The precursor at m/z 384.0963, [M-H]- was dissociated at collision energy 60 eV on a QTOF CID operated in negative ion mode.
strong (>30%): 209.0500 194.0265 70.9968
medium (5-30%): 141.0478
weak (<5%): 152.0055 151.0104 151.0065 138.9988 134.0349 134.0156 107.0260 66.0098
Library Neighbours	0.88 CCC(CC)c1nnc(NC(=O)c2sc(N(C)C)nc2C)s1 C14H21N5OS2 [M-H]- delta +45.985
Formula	C18H19N5OS2
Rdbe	12
Smiles	n1nc(C2(c3ccccc3)CC2)sc1NC(=O)c1sc(N(C)C)nc1C
